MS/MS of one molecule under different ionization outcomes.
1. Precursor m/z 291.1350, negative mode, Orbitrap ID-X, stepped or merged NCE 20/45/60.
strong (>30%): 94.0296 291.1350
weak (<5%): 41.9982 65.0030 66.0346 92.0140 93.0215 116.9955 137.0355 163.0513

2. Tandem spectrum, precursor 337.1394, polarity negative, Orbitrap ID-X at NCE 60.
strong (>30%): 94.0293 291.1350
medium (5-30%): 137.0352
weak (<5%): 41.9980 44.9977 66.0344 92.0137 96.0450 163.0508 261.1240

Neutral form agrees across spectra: 292.1423 from 291.1350 as [M-H]-; 292.1412 from 337.1394 as [M+HCOO]-.
1. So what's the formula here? C15H20N2O4
2. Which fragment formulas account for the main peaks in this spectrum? from the [M-H]- precursor, 137.0355 C6H5N2O2-, 94.0296 C5H4NO-, 66.0346 C4H4N-, 41.9982 CNO-
3. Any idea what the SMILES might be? O=C(NC1CCOC2(CCOCC2)C1)c1cncc(O)c1
